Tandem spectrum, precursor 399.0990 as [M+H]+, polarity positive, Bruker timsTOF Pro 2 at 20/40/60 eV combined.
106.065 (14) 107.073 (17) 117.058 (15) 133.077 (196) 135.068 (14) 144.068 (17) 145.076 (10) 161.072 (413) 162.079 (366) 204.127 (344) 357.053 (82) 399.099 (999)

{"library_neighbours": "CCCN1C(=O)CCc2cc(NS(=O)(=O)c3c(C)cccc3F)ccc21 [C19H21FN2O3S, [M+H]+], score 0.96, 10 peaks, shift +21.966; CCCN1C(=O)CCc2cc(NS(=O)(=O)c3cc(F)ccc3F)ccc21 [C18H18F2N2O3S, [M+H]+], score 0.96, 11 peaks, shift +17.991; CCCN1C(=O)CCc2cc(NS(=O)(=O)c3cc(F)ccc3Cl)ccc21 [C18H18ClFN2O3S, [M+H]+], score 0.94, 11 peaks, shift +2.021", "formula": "C18H17F3N2O3S", "precursor_ion": "C18H18F3N2O3S+", "fragments": "357.053 C15H12F3N2O3S+, 162.079 C9H10N2O+", "neutral_losses": "C3H6 (propene) to 357.053", "rdbe": "10", "smiles": "c1cc(NS(=O)(=O)c2c(F)cc(F)cc2F)cc2c1N(CCC)C(=O)CC2"}
